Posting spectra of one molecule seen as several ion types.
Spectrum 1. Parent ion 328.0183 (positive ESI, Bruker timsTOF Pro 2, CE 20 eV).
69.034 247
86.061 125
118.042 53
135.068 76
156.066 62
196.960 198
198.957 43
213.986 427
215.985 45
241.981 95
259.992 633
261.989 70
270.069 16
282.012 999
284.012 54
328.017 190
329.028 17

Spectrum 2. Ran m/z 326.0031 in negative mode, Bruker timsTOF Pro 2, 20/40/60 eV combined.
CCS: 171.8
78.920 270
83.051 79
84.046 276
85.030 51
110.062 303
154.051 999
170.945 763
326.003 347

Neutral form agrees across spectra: 327.0110 from 328.0183 as [M+H]+, 327.0104 from 326.0031 as [M-H]-.
{"formula": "C13H14BrNO4", "fragments": "from the [M+H]+ precursor, 282.012 C12H13BrNO2+, 259.992 C9H11BrNO3+, 213.986 C8H9BrNO+, 196.960 C8H6BrO+, 69.034 C4H5O+", "smiles": "O=C(NCC(Oc1ccc(Br)cc1)C(=O)O)C1CC1", "name": "2-(4-bromophenoxy)-3-(cyclopropylformamido)propanoic acid"}
